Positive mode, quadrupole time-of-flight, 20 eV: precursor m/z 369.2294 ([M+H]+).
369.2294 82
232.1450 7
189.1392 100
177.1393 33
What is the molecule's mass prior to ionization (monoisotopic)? 368.2212. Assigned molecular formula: C21H28N4O2. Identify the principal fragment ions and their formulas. 232.1450 C13H18N3O+, 189.1392 C12H17N2+, 177.1393 C11H17N2+. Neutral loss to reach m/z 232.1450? C8H11NO. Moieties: alcohol; urea; benzene ring; pyridine; piperidine. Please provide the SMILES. CC1CCN(c2ccc(CNC(=O)NC(CO)c3ccccc3)cn2)CC1. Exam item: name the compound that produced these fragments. 1-(2-hydroxy-1-phenylethyl)-3-{[6-(4-methylpiperidin-1-yl)pyridin-3-yl]methyl}urea.
